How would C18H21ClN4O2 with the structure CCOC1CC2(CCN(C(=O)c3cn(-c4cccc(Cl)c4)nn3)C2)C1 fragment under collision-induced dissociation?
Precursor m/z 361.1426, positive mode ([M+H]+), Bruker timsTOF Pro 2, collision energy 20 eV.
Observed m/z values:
> 361.1446 / 20 C18H22ClN4O2+
> 333.1379 / 82
> 305.1423 / 24
> 287.0960 / 22
> 261.0799 / 14
> 207.0330 / 6
> 180.0221 / 100
> 178.0063 / 81
> 156.1392 / 22 C9H18NO+
> 154.1239 / 70 C9H16NO+
> 154.0868 / 5 C8H12NO2+
> 136.0768 / 25 C8H10NO+
> 110.0971 / 24 C7H12N+
> 108.0818 / 39 C7H10N+
> 107.0501 / 10 C7H7O+
> 93.0708 / 19 C7H9+
> 91.0554 / 7 C7H7+
> 82.0664 / 6 C5H8N+
> 77.0400 / 4 C6H5+
